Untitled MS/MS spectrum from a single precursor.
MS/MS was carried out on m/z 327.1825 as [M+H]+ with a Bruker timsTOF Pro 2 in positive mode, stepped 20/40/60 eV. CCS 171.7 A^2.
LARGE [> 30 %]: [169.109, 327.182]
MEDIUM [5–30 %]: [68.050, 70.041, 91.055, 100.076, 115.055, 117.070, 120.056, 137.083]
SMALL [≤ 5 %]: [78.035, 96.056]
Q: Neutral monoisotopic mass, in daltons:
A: 326.1743
Q: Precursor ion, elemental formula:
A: C18H23N4O2+
Q: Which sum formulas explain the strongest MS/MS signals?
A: 169.109 C7H13N4O+; 137.083 C6H9N4+; 120.056 C6H6N3+; 117.070 C9H9+; 115.055 C9H7+; 100.076 C5H10NO+; 70.041 C2H4N3+; 68.050 C4H6N+
Q: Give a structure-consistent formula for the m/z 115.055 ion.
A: C9H7+
Q: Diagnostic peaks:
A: 91.055 = benzyl/tropylium
Q: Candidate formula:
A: C18H22N4O2
Q: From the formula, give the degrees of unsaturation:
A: 10
Q: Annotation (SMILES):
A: COC1CC(c2ncn[nH]2)N(C(=O)CCC=Cc2ccccc2)C1
